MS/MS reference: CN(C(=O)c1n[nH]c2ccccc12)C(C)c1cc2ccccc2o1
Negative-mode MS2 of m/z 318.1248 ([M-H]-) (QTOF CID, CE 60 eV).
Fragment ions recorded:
88.0314 (23, C7H4-), 106.0421 (21), 116.0273 (22), 117.0351 (15, C8H5O-), 117.0465 (100, C7H5N2-), 133.0659 (48, C9H9O-), 144.0452 (74), 172.0766 (19, C11H10NO-)
